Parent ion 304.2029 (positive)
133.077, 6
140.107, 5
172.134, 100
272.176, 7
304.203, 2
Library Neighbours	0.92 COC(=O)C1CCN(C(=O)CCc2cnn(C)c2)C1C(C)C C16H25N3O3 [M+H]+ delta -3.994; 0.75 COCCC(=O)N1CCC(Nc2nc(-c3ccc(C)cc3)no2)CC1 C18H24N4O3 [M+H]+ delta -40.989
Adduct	[M+H]+
Neutral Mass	303.1947
Candidate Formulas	C14H26FN3O3 (-0.6 ppm), C10H25N9S (+0.9 ppm), C17H25N3O2 (+3.1 ppm), C12H23F2N7 (-8.8 ppm), C14H26F5N (-9.6 ppm); 11 CHNOPSFCl formulas within 10 ppm
Formula	C17H25N3O2
Fragments	272.176 C16H22N3O+; 172.134 C9H18NO2+; 133.077 C8H9N2+
Smiles	COC(CN1CCCCC1c1nc2ccccc2n1C)OC
Instrument	Bruker timsTOF Pro 2
Collision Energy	20 eV
